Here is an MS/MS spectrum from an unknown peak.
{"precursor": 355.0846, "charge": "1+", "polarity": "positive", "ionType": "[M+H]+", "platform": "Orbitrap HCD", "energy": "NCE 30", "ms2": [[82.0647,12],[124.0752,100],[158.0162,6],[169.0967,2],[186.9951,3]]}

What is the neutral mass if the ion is [M+H]+? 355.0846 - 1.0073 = 354.0773 Da.
There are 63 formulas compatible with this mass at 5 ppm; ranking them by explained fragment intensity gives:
C12H14F4N4O2S -0.1 ppm, 100%
C10H11FN10O2S +0.6 ppm, 100%
C14H12F2N4O5 -0.7 ppm, 100%
C18H15N2O4P +1.1 ppm, 100%
C16H16ClFN2O4 -2.7 ppm, 100%
The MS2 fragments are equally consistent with C16H16ClFN2O4 and with C14H12F2N4O5; C16H16ClFN2O4 is the formula (-2.7 ppm, RDBE 9).
Sub-formulas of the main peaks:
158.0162 C7H6ClFN+, loss of C9H11NO4
124.0752 C7H10NO+, loss of C9H7ClFNO3
82.0647 C5H8N+, loss of C11H9ClFNO4
These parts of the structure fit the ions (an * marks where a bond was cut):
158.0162 *NC(*)c1ccc(Cl)c(F)c1
124.0752 *C(C)c1c(C)noc1C
In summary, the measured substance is Cc1noc(C)c1C(C)C(=O)NC(C(=O)O)c1ccc(Cl)c(F)c1, of composition C16H16ClFN2O4.
